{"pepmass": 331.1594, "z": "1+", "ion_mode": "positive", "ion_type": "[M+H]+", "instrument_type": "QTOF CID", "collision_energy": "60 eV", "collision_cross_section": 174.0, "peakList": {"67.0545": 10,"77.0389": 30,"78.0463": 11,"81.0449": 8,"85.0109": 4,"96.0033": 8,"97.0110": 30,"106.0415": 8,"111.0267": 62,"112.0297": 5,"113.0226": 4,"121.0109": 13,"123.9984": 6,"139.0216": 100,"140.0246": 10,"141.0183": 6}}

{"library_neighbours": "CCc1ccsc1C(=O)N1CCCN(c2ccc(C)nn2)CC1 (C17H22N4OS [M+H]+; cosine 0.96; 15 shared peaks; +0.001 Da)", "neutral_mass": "330.1514", "formula": "C17H22N4OS", "smiles": "CCc1ccsc1C(=O)N1CCC(N(C)Cc2ncccn2)C1"}
